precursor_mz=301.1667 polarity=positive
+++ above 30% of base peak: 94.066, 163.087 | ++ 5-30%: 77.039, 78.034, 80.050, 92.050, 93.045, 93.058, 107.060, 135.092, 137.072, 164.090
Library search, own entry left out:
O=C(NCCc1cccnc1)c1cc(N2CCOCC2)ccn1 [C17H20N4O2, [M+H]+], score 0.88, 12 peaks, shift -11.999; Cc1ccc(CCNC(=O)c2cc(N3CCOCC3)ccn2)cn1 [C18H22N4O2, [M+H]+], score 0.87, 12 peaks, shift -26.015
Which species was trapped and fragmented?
[M+H]+
What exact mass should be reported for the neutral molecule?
300.1586
Provide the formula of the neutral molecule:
C16H20N4O2
Candidate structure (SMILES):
O=C(NCCc1ccc[nH]1)c1cc(N2CCOCC2)ccn1
MS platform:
Bruker timsTOF Pro 2
Which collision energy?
60 eV
Collision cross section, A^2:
170.5
